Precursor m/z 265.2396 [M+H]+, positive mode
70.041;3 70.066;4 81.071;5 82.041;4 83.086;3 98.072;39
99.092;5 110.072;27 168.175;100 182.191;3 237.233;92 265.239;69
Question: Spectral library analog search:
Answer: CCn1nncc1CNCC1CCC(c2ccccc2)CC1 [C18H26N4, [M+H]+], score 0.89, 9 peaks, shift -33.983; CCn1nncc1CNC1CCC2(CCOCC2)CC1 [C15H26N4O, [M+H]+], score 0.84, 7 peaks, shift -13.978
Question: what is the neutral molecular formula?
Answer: C15H28N4
Question: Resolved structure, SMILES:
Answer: CCn1nncc1CNCC1CCC(C(C)C)CC1
Question: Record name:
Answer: [(1-ethyl-1H-1,2,3-triazol-5-yl)methyl]({[4-(propan-2-yl)cyclohexyl]methyl})amine
Question: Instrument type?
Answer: Bruker timsTOF Pro 2
Question: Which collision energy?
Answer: 20 eV
Question: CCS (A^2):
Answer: 177.4
